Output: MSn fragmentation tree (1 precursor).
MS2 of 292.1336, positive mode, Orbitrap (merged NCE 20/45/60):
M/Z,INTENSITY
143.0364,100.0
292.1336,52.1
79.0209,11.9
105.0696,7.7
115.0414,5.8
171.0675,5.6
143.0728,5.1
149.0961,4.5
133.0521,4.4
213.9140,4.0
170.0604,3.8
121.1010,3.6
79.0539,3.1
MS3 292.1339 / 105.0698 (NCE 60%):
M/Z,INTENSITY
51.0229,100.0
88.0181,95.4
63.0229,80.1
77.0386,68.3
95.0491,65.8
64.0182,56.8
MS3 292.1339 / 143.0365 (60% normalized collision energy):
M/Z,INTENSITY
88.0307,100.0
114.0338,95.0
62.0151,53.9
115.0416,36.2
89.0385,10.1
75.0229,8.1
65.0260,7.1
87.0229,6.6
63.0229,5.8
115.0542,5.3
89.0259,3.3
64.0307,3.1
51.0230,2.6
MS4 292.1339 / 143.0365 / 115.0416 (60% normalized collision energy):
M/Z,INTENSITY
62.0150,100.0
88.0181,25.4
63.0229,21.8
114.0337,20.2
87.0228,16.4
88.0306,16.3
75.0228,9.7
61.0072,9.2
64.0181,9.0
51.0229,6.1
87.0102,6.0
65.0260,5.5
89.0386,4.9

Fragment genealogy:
C19H18NO2+, minus C11H9NO2 gives C8H9+
C19H18NO2+, minus C10H13O gives C9H5NO+, minus CO gives C8H5N+
What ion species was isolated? [M+H-H2O]+. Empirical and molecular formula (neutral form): C19H19NO3. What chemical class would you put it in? Indoles and derivatives / Indolecarboxylic acids and derivatives. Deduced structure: Cc1ccc(C)c(OCCn2cc(C(=O)O)c3ccccc32)c1.
